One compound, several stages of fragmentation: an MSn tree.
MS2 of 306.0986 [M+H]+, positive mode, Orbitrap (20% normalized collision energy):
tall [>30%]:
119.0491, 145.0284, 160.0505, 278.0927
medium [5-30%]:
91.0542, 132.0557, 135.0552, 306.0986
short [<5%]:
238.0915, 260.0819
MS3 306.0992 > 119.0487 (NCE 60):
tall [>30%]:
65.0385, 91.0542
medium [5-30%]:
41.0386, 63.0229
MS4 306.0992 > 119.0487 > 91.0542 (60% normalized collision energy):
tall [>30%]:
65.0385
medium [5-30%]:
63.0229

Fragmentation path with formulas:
C16H12N5O2+ -(C8H5N5O)-> C8H7O+ -(CO)-> C7H7+
formula: C16H11N5O2
smiles: O=C(Nc1cccc(-c2nn[nH]n2)c1)c1cc2ccccc2o1
name: N-[3-(1H-1,2,3,4-tetrazol-5-yl)phenyl]-1-benzofuran-2-carboxamide
